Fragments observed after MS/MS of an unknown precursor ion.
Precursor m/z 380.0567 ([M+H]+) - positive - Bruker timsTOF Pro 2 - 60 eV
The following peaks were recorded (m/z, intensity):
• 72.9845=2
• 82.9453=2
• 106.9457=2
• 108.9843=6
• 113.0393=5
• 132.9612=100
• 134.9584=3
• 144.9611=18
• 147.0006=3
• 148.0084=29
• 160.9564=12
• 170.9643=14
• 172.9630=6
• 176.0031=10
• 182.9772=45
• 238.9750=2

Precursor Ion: C17H16Cl2N3O3+
Formula: C17H15Cl2N3O3
Rdbe: 11
Smiles: O=C(c1ccc(Oc2cccc(Cl)c2Cl)nn1)N1CC(O)(C2CC2)C1
Name: 3-cyclopropyl-1-[6-(2,3-dichlorophenoxy)pyridazine-3-carbonyl]azetidin-3-ol
